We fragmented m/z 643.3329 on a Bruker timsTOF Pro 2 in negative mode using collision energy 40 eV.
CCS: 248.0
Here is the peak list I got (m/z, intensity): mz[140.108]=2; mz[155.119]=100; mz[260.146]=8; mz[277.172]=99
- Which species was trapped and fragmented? [2M-H]-
- Provide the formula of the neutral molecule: C17H23FN2O3
- Resolved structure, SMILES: CCC(CC)(C(=O)O)C(=O)N1CC(N)C(c2cccc(F)c2)C1
